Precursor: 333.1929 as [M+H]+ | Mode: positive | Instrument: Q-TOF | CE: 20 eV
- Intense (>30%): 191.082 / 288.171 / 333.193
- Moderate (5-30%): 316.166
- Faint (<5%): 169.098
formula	C17H24N4O3
fragments	316.166 C17H22N3O3+; 288.171 C16H22N3O2+; 191.082 C10H11N2O2+
smiles	Cc1nc(C(=O)N(C)C)ccc1C(=O)N1CCC(C)CC1C(N)=O
